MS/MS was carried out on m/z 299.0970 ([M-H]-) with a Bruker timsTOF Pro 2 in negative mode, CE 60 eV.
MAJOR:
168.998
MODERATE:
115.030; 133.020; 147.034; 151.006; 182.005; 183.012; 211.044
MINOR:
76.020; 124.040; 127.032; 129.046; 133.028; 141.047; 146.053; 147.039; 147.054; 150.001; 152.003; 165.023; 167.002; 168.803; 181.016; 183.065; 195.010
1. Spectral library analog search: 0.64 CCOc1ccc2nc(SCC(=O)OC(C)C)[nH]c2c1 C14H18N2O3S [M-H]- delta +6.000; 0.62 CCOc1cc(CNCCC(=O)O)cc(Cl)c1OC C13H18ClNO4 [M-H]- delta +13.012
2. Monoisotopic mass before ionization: 300.1041
3. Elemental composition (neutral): C14H18ClFN2O2
4. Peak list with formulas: 183.012 C8H5ClFN2-; 182.005 C8H4ClFN2-; 168.998 C7H3ClFN2-; 151.006 C7H4ClN2-; 133.020 C7H2FN2-
5. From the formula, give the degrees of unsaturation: 6
6. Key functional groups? amide, aniline nitrogen, benzene ring, morpholine, aryl fluoride, aryl chloride
7. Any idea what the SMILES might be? CCCC(=O)Nc1ccc(Cl)c(F)c1N1CCOCC1
